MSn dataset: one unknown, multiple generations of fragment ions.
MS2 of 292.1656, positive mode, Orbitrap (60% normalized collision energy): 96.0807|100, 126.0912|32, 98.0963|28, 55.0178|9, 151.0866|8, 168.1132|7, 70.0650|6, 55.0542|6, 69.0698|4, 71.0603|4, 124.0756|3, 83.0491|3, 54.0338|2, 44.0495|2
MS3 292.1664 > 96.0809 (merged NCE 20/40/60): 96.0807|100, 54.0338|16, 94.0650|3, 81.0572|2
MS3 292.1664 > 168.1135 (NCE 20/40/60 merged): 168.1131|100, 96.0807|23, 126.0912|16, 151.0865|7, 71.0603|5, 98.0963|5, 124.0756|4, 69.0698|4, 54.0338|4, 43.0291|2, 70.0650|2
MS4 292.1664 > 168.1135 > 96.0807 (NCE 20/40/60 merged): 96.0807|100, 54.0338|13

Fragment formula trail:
C15H22N3O3+ -(C9H12N2O3)-> C6H10N+
C15H22N3O3+ -(C7H8O2)-> C8H14N3O+ -(C2H4N2O)-> C6H10N+
Ion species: [M+H]+
Determine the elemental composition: C15H21N3O3
Elucidated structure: C1CC2COC(c3noc(C4CC45CCOC5)n3)CN2C1
